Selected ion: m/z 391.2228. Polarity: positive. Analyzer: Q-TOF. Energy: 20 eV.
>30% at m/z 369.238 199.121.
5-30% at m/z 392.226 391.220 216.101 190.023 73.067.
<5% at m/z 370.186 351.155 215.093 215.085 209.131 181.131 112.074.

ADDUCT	[M+Na]+
NEUTRAL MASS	368.2325
FORMULA	C20H28N6O
GROUPS	tertiary amine, urea, benzene ring
SMILES	O=C(NCCN1CCc2ccccc2C1)Nc1ncn(C2CCCCC2)n1
